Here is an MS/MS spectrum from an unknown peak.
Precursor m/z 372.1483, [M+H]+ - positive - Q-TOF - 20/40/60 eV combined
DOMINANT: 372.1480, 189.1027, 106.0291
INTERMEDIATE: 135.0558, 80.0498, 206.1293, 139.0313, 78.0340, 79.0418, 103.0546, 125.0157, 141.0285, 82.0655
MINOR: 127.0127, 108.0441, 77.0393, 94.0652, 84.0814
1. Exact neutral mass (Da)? 371.1401
2. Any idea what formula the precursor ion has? C20H23ClN3O2+
3. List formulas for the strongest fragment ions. 189.1027 C11H13N2O+, 135.0558 C7H7N2O+, 106.0291 C6H4NO+
4. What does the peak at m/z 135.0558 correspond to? C7H7N2O+
5. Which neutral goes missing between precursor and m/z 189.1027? C9H10ClNO
6. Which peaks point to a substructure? 125.0157 = chlorobenzyl
7. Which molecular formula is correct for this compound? C20H22ClN3O2
8. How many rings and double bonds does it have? 11
9. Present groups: amide; benzene ring; pyridine; piperidine; aryl chloride
10. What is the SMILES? O=C(CCc1cccc(Cl)c1)NC1CCN(C(=O)c2ccncc2)CC1
